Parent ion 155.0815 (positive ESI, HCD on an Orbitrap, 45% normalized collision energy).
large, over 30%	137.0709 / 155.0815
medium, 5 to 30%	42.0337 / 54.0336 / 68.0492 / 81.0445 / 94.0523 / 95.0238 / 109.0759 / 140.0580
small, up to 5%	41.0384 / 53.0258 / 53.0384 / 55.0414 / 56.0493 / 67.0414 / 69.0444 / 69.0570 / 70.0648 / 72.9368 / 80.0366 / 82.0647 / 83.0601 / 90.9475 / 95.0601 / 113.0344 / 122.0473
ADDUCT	[M+H]+
FORMULA	C7H10N2O2
PRECURSOR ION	C7H11N2O2+
NEUTRAL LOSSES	CH3 (a methyl radical) to 140.0580; H2O (water) to 137.0709; CH2O2 (formic acid (or H2O + CO)) to 109.0759
SMILES	CCc1cc(C(=O)O)nn1C
